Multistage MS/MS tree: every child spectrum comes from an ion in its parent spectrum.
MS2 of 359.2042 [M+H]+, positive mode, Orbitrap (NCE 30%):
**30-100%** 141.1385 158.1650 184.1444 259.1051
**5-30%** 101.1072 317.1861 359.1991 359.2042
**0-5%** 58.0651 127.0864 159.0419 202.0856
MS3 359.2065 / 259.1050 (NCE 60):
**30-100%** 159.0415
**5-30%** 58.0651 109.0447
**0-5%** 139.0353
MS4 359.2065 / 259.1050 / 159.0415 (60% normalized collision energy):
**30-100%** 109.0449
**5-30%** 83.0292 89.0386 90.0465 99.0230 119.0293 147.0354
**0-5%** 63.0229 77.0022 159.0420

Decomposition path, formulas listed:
C17H26F3N4O+, minus C5H12N2 gives C12H14F3N2O+, minus C4H8N2O gives C8H6F3+
formula	C17H25F3N4O
smiles	CC(CN1CCN(C)CC1)NC(=O)NCc1cccc(C(F)(F)F)c1
